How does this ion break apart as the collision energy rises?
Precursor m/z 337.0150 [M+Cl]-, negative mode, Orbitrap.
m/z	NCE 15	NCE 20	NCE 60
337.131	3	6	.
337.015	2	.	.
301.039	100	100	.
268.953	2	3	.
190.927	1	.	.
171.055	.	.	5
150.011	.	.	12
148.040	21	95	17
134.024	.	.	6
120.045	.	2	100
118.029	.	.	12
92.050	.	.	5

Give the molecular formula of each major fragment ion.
301.039 C15H10ClN2O3-, 148.040 C8H6NO2-
Chemical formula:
C15H11ClN2O3
Class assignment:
Organoheterocyclic compounds / Benzoxazoles
Candidate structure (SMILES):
O=C(Cn1c(=O)oc2ccccc21)Nc1ccc(Cl)cc1
Identify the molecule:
N-(4-Chloro-phenyl)-2-(2-oxo-benzooxazol-3-yl)-acetamide
